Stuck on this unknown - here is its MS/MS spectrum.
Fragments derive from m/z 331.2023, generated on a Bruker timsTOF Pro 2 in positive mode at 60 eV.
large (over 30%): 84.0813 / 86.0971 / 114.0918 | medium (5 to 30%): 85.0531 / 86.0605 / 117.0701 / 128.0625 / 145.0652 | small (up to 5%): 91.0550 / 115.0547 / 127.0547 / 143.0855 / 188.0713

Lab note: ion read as [M+H]+, so M = 331.2023 - 1.0073 = 330.1950 Da.
Mass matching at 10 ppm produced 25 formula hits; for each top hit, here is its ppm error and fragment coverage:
C19H26N2O3 +2.1 ppm, 95%
C9H24F2N8O3 +3.3 ppm, 89%
C12H23FN8O2 +6.7 ppm, 91%
C14H24F2N6O -8.9 ppm, 91%
C19H26N2O3 (+2.1 ppm, RDBE 8) gives the best fit to the product ions.
Fragment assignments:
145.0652 C10H9O+, loss of C9H18N2O2
128.0625 C10H8+, loss of C9H19N2O3
117.0701 C9H9+, loss of C10H18N2O3
115.0547 C9H7+, loss of C10H20N2O3
114.0918 C6H12NO+, loss of C13H15NO2
86.0971 C5H12N+, loss of C14H15NO3
86.0605 C4H8NO+, loss of C15H19NO2
85.0531 C4H7NO+, loss of C15H20NO2
84.0813 C5H10N+, loss of C14H17NO3; tetrahydropyridinium (piperidine type)
Which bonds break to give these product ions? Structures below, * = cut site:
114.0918 *C1CN(CC)CCO1
86.0971 *CCN(C*)CC
85.0531 *C1CN(*)CCO1
84.0813 *CCN(C*)CC
Conclusion: 1'-(4-ethylmorpholine-2-carbonyl)-3H-spiro[2-benzofuran-1,4'-piperidine], C19H26N2O3, C12(CCN(C(=O)C3CN(CC)CCO3)CC1)OCc1ccccc12.
